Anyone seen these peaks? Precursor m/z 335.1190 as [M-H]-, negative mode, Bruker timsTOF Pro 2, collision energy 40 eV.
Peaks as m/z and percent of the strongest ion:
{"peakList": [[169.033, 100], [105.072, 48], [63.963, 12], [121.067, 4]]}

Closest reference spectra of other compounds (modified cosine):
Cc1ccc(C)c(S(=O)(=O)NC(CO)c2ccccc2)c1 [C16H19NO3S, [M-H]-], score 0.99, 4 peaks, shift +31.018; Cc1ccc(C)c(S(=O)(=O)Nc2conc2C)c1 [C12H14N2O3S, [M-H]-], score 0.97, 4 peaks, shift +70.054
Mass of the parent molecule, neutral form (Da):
336.1256
Which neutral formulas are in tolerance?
C15H20N4O3S (+2.0 ppm), C17H18F2N2O3 (-6.8 ppm), C9H20ClF3N6O2 (-7.6 ppm), C11H16N10OS (+10.0 ppm); 66 CHNOPSFCl formulas within 10 ppm
Elemental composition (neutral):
C15H20N4O3S
Which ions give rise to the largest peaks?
169.033 C8H9O2S-; 105.072 C8H9-; 63.963 O2S-
Precursor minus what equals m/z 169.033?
C7H10N4O
RDBE:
8
Substructures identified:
amide; sulfonamide; benzene ring; pyrazole
Any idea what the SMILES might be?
Cc1ccc(C)c(S(=O)(=O)Nc2c(C(C)C)n[nH]c2C(N)=O)c1
